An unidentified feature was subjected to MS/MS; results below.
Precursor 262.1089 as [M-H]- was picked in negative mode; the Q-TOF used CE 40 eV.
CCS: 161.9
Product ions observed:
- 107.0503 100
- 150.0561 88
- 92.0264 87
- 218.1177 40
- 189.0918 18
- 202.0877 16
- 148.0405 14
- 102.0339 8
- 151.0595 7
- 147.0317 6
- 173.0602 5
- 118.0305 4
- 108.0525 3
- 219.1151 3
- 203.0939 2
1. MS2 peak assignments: 150.0561 C8H8NO2-; 107.0503 C7H7O-; 92.0264 C6H4O-
2. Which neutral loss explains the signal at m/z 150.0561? C6H8O2
3. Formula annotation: C14H17NO4
4. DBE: 7
5. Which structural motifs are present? carboxylic acid, amide, methoxy, benzene ring, pyrrolidine
6. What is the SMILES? COc1cccc(C(=O)N2CCC(C)(C(=O)O)C2)c1
